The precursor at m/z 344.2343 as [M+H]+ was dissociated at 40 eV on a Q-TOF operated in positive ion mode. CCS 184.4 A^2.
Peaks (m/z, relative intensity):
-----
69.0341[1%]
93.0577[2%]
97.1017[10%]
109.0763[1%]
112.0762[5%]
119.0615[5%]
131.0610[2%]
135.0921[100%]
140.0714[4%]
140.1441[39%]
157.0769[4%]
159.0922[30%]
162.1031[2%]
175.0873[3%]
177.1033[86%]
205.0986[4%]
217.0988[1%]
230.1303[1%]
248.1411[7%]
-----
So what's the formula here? C20H29N3O2. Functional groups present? amide, lactam, tertiary amine, benzene ring. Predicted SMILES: CC1CCC(N(C)CC(=O)N2c3ccccc3NC(=O)CC2C)CC1.
